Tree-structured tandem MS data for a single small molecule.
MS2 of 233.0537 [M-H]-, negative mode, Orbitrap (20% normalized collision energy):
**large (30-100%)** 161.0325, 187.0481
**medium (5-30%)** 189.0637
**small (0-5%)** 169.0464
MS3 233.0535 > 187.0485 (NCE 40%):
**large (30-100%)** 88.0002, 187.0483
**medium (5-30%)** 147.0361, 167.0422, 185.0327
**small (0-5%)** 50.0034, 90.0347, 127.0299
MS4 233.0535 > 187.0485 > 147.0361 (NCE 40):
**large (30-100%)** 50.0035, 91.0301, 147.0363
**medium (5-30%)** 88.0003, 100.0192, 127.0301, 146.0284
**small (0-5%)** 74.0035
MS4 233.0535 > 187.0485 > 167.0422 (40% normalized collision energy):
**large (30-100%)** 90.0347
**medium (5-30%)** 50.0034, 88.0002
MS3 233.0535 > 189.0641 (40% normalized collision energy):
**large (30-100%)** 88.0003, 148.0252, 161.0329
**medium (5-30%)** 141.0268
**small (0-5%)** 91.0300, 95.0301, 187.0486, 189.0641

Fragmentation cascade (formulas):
C9H8F3N2O2- -(CH2O2)-> C8H6F3N2- -(F2H2)-> C8H4FN2-
C9H8F3N2O2- -(CH2O2)-> C8H6F3N2- -(FH)-> C8H5F2N2-
C9H8F3N2O2- -(CO2)-> C8H8F3N2-
Predicted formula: C9H9F3N2O2
What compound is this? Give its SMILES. O=C(O)C1CCCn2cc(C(F)(F)F)nc21
